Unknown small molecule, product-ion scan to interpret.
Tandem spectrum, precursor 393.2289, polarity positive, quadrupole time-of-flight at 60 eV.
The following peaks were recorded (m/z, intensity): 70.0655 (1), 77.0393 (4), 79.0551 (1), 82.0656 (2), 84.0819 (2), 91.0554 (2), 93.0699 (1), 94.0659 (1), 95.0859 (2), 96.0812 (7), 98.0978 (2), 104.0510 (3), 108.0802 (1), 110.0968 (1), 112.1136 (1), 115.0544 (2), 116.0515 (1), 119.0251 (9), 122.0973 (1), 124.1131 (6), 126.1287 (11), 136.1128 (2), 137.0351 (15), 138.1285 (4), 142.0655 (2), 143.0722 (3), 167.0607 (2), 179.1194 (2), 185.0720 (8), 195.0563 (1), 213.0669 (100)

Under [M+H]+, neutral M equals 393.2289 - 1.0073 = 392.2216 Da.
Searched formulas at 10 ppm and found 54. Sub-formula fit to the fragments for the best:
C23H28N4O2 +1.0 ppm, 98%
C13H26F2N10O2 +2.0 ppm, 95%
C18H29ClN8 +3.2 ppm, 97%
C16H25FN10O +4.9 ppm, 98%
C16H33FN6S2 +6.1 ppm, 90%
Equal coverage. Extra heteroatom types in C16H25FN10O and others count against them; C23H28N4O2 stands (+1.0 ppm, RDBE 12).
MS2 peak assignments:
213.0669 C12H9N2O2+, loss of C11H20N2
185.0720 C11H9N2O+, loss of C12H20N2O
137.0351 C6H5N2O2+, loss of C17H24N2
126.1287 C8H16N+, loss of C15H13N3O2
119.0251 C6H3N2O+, loss of C17H26N2O
Final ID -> O=C(Nc1ccnc(Oc2ccccc2)c1)N1CCC2C(CCCN2C2CC2)C1 | C23H28N4O2
Closely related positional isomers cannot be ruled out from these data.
